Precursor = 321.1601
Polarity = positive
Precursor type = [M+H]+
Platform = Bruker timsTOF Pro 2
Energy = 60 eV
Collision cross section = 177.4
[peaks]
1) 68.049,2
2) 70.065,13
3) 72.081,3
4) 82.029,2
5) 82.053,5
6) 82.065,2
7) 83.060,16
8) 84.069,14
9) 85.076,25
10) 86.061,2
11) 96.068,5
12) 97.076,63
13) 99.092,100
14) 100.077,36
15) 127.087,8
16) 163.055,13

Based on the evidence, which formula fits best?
C12H24N4O4S
Deduced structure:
CCNC(=O)CN1CCN(S(=O)(=O)N2CCOCC2)CC1
What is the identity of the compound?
N-ethyl-2-[4-(morpholine-4-sulfonyl)piperazin-1-yl]acetamide
